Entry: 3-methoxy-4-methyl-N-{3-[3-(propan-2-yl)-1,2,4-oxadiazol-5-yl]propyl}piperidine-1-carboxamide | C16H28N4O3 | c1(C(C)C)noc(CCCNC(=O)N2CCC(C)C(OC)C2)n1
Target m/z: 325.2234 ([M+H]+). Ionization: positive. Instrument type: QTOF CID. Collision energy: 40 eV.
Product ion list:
intense [>30%]: 98.097 [C6H12N+], 156.102 [C8H14NO2+] | moderate [5-30%]: 70.066 [C4H8N+], 82.065 [C5H8N+], 83.073 [C5H9N+], 88.040, 96.081 [C6H10N+], 112.040 [C5H6NO2+], 112.112 [C7H14N+], 114.055 [C5H8NO2+], 130.123 [C7H16NO+], 196.108 [C9H14N3O2+]
